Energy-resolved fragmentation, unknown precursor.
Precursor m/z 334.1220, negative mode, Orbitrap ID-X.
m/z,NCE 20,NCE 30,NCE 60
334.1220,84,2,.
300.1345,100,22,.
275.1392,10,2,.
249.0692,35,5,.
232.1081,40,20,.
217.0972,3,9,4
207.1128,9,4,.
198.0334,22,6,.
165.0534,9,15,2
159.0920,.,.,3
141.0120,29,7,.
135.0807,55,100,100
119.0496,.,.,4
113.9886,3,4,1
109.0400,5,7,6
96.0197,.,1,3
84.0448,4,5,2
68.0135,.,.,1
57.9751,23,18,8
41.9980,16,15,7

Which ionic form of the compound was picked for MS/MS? [M-H]-
List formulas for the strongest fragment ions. 249.0692 C12H13N2O2S-; 198.0334 C7H8N3O2S-; 141.0120 C5H5N2OS-; 135.0807 C9H11O-; 57.9751 CNS-; 41.9980 CNO-
Elemental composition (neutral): C16H21N3O3S
Connectivity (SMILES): CC(C)c1ccc(OCC(=O)NNC(=S)NC(=O)C2CC2)cc1
